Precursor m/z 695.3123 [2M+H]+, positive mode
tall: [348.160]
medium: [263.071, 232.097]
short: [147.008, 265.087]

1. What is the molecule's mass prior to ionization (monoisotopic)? 347.1521
2. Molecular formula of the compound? C22H21NO3
3. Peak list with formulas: 348.160 C22H22NO3+, 263.071 C17H11O3+
4. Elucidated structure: Cc1c(-c2ccccc2)oc2c(C(=O)N3CCCCC3)cccc2c1=O
5. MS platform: Bruker timsTOF Pro 2
6. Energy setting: 60 eV
7. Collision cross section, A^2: 249.5
